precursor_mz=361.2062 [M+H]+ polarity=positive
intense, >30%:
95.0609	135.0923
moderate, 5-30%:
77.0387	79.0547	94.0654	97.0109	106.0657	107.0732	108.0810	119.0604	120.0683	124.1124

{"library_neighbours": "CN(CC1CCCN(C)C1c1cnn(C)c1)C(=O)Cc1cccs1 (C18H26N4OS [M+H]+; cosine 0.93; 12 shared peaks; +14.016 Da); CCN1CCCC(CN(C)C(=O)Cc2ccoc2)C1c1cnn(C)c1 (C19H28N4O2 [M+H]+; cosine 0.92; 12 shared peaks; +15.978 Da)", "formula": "C19H28N4OS", "fragments": "135.0923 C8H11N2+; 97.0109 C5H5S+; 95.0609 C5H7N2+", "groups": "amide, tertiary amine, piperidine, thiophene, pyrazole", "smiles": "c1(C2C(CN(C)C(=O)Cc3cccs3)CCCN2CC)cnn(C)c1", "instrument": "Bruker timsTOF Pro 2", "collision_energy": "60 eV", "ccs": "181.0"}
